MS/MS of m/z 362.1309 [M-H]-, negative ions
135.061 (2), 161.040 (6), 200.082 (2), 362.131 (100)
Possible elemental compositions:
C21H18FN3O2 (-0.4 ppm), C11H16F3N9O2 (+0.7 ppm), C9H27ClN7O2PS (+2.4 ppm); 43 CHNOPSFCl formulas within 5 ppm
So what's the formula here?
C21H18FN3O2
Inferred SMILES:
Cc1ccnc(Oc2ccc(NC(=O)C3CC3c3ccc(F)cc3)cc2)n1
Instrument:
Orbitrap ID-X
Collision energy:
20% (normalized)
